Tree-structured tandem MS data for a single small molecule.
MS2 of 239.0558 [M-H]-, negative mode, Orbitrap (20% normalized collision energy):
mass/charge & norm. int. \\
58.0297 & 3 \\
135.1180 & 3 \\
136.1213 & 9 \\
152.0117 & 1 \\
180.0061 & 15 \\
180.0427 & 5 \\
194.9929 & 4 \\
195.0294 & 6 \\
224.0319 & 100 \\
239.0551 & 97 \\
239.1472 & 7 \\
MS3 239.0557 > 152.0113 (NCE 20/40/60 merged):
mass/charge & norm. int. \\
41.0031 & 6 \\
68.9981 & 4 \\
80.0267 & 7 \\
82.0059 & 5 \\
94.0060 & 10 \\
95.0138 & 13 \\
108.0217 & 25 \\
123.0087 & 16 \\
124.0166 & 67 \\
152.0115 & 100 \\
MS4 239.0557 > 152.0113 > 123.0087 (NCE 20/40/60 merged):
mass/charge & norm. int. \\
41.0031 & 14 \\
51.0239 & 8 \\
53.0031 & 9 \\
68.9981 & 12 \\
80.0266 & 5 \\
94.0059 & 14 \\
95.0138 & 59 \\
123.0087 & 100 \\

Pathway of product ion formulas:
C11H11O6- -(C4H7O2)-> C7H4O4- -(CHO)-> C6H3O3-
Q: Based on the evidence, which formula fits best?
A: C11H12O6
Q: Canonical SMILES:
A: COc1c(O)cc2c(c1O)C(C(C)O)OC2=O
